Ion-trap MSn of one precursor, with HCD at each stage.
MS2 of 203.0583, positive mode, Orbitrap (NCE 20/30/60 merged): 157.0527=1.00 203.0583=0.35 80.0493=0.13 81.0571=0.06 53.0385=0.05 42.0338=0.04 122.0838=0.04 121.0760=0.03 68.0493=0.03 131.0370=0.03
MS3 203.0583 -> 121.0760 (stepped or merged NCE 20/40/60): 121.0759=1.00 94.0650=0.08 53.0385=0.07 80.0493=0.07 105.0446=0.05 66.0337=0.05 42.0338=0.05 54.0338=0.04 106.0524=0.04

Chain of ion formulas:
C8H12ClN2O2+ -(CH3ClO2)-> C7H9N2+
{"adduct": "[M+H]+", "formula": "C8H11ClN2O2", "smiles": "O=C(O)C(C)n1nc(C)c(Cl)c1C"}
